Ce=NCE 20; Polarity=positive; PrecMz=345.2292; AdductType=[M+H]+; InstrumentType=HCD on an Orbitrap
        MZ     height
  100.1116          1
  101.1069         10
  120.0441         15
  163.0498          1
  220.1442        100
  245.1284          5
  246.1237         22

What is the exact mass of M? 344.2212. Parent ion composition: C19H29N4O2+. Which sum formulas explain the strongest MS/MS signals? 246.1237 C13H16N3O2+; 220.1442 C12H18N3O+; 120.0441 C7H6NO+. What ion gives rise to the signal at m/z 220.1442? C12H18N3O+. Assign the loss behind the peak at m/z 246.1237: C6H13N. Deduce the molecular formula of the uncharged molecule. C19H28N4O2. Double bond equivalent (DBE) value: 8. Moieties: amide; tertiary amine; urea; benzene ring; piperazine. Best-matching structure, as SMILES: CN1CCN(C(=O)c2ccccc2NC(=O)NC2CCCCC2)CC1.
